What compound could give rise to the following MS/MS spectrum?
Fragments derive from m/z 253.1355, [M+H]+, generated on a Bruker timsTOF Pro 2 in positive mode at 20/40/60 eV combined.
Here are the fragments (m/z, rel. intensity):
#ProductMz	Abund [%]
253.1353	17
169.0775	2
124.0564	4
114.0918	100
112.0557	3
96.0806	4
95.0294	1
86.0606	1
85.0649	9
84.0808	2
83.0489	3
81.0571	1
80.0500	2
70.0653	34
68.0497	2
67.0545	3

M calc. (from [M+H]+): 253.1355 - 1.0073 = 252.1282 Da
My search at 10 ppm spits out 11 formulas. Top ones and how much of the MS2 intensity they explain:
C10H18F2N2O3 -1.3 ppm, 93%
C13H17FN2O2 +3.2 ppm, 100%
C13H20N2OS -5.6 ppm, 94%
C16H16N2O +7.8 ppm, 95%
C6H14F2N8O +9.4 ppm, 99%
Fragment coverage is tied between C13H17FN2O2 and C6H14F2N8O; the assignment is C13H17FN2O2 (+3.2 ppm, RDBE 6).
Taking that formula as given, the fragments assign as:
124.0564 C7H7FN+, loss of C6H11NO2
114.0918 C6H12NO+, loss of C7H6FNO
112.0557 C6H7FN+, loss of C7H11NO2
96.0806 C6H10N+, loss of C7H8FNO2
85.0649 C5H9O+, loss of C8H9FN2O
83.0489 C5H7O+, loss of C8H11FN2O
70.0653 C4H8N+, loss of C9H10FNO2
The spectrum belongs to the C13H17FN2O2 compound O=C(CNCC1CCCO1)Nc1ccc(F)cc1.
